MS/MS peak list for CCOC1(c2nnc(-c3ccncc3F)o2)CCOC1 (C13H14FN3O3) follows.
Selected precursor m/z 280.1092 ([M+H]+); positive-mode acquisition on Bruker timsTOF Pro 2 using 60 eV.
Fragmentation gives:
83.030 [1.00]
84.025 [0.56]
91.030 [0.23]
96.025 [0.40]
97.033 [0.20]
110.041 [0.19]
123.036 [0.21]
139.031 [0.57]
Collision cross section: 171.7
